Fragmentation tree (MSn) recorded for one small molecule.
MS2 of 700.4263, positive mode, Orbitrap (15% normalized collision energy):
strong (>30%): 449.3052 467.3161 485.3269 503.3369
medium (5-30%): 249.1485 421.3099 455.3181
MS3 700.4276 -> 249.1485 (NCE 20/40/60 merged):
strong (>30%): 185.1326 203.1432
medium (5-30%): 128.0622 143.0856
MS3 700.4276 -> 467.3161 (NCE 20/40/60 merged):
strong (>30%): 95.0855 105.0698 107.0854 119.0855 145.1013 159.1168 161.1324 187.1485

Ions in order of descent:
C36H62NO12+ -(C21H41NO9)-> C15H21O3+
C36H62NO12+ -(C6H19NO8)-> C30H43O4+
{"adduct": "[M+NH4]+", "formula": "C36H58O12", "np_class": "Terpenoids > Triterpenoids > Oleanane triterpenoids", "smiles": "CC1(C)CCC2(C(=O)OC3OC(CO)C(O)C(O)C3O)CCC3(C)C(=CCC4C5(C)CC(O)C(O)C(C)(CO)C5C(O)CC43C)C2C1O"}
